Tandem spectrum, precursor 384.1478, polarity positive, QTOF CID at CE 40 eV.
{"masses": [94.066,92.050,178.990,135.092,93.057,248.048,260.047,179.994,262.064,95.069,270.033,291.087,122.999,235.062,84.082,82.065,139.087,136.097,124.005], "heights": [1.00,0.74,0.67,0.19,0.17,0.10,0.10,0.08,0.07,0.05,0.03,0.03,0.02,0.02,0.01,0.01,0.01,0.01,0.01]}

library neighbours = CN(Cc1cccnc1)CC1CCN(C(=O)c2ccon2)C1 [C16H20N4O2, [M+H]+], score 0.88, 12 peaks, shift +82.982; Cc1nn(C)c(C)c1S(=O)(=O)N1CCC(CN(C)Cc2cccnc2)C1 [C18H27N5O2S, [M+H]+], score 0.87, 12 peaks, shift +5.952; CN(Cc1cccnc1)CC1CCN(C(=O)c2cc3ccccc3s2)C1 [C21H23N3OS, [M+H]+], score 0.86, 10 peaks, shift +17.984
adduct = [M+H]+
formula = C21H22ClN3O2
fragments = 248.048 C13H11ClNO2+; 178.990 C9H4ClO2+; 135.092 C8H11N2+; 94.066 C6H8N+; 92.050 C6H6N+
smiles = CN(Cc1cccnc1)CC1CCN(C(=O)c2cc3cc(Cl)ccc3o2)C1
